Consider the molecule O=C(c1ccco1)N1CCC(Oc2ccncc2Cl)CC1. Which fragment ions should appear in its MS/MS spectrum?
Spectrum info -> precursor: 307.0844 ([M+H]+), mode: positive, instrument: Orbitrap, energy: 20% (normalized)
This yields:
95.013 158 C5H3O2+
124.039 68 C6H6NO2+
130.005 174 C5H5ClNO+
178.086 999 C10H12NO2+
